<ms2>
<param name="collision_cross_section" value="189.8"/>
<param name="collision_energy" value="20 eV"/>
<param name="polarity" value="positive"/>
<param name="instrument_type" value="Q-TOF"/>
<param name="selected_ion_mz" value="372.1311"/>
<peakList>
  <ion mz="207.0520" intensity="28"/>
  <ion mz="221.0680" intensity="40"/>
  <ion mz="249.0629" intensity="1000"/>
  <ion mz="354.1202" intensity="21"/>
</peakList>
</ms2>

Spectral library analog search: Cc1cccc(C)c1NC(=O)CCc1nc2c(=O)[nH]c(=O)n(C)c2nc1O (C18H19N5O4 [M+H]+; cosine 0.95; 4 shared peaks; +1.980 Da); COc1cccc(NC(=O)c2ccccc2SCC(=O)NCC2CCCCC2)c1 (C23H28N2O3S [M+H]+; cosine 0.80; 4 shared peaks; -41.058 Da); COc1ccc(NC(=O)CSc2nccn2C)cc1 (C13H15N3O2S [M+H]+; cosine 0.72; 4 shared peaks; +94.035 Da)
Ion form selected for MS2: [M+H]+
Which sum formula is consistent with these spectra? C17H17N5O5
Functional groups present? amide; methoxy; benzene ring; pyrimidine
Structure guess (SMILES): COc1ccccc1NC(=O)CCc1nc2c(=O)[nH]c(=O)n(C)c2nc1O
